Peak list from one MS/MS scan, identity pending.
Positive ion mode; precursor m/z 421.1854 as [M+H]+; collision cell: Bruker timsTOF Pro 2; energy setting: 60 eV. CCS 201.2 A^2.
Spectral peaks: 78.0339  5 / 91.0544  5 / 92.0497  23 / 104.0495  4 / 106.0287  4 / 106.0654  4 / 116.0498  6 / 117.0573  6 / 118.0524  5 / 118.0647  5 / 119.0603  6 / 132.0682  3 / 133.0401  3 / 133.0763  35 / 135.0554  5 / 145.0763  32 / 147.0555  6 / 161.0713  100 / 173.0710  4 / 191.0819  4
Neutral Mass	420.1773
Precursor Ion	C21H24F3N4O2+
Fragments	161.0713 C9H9N2O+; 145.0763 C9H9N2+; 133.0763 C8H9N2+; 116.0498 C8H6N+; 92.0497 C6H6N+
Formula	C21H23F3N4O2
Rdbe	11
Groups	amide; aniline nitrogen; benzene ring; pyridine; piperazine; morpholine; trifluoromethyl
Smiles	O=C(c1cccnc1N1CCOCC1)N1CCN(c2cccc(C(F)(F)F)c2)CC1
